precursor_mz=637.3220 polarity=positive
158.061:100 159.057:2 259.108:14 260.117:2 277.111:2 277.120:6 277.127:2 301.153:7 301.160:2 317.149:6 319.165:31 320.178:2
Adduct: [2M+H]+
Formula: C17H22N2O4
Fragments: 319.165 C17H23N2O4+, 259.108 C14H15N2O3+, 158.061 C10H8NO+
Smiles: CC(C)Oc1cccnc1C(=O)N1CCC2(CC1)CC2C(=O)O
Name: 6-[3-(propan-2-yloxy)pyridine-2-carbonyl]-6-azaspiro[2.5]octane-1-carboxylic acid
Instrument: Bruker timsTOF Pro 2
Collision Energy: 40 eV
Ccs: 243.1
